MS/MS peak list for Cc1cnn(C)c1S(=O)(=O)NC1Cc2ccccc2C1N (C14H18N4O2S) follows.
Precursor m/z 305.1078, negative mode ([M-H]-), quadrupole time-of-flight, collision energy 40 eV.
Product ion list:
[77.966]=17 [NO2S-]; [79.982]=3 [H2NO2S-]; [95.062]=11 [C5H7N2-]; [159.023]=6 [C5H7N2O2S-]; [174.034]=100 [C5H8N3O2S-]; [305.108]=10 [C14H17N4O2S-]
Collision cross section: 167.2
